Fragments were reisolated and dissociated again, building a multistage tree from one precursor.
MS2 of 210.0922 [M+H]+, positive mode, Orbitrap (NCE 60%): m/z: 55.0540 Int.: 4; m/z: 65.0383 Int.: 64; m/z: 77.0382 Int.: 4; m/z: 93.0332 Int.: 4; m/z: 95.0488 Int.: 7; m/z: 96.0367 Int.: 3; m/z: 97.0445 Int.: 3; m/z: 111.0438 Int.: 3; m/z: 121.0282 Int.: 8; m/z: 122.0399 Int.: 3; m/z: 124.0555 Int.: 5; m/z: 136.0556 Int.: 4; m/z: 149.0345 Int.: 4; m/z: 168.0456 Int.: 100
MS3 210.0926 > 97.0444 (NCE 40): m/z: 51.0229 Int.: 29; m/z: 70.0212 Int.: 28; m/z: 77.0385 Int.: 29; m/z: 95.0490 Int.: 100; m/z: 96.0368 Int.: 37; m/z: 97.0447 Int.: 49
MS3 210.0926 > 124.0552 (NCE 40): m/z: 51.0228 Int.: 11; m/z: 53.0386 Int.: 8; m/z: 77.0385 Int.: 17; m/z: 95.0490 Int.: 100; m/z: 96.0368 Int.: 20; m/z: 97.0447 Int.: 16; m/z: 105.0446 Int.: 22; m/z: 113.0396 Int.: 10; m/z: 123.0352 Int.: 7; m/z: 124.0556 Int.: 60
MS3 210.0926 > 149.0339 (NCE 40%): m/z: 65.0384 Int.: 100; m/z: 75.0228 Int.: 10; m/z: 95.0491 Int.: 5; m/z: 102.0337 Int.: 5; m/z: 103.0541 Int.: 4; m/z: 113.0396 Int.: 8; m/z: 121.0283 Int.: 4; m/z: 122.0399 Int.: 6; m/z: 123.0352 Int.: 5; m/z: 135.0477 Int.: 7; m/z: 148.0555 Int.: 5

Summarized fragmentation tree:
C11H13FNO2+ -(C5H7NO2)-> C6H6F+
C11H13FNO2+ -(C4H6O2)-> C7H7FN+
FORMULA: C11H12FNO2
NAME: 3-fluoro-4-pyrrolidinobenzoic acid
SMILES: O=C(O)c1ccc(N2CCCC2)c(F)c1
